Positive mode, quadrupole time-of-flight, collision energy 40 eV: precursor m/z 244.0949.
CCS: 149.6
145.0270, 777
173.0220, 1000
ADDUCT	[M+H-NH3]+
CANDIDATE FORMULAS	C12H15F3N2O (+2.0 ppm), C10H12N8O (+2.9 ppm), C8H17N6O2P (-3.4 ppm), C10H20F3O2P (-4.3 ppm), C7H18F2N4O2S (+8.9 ppm); 17 CHNOPSFCl formulas within 10 ppm
FORMULA	C12H15F3N2O
PRECURSOR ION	C12H13F3NO+
SMILES	C(F)(F)(F)c1ccc(C(=O)NCC(C)CN)cc1
